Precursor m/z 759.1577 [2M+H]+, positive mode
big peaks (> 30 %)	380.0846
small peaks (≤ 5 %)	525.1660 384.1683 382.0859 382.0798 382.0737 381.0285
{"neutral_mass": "379.0757", "formula": "C17H18ClN3O3S", "rdbe": "10", "instrument": "Bruker timsTOF Pro 2", "collision_energy": "20 eV", "ccs": "255.9"}
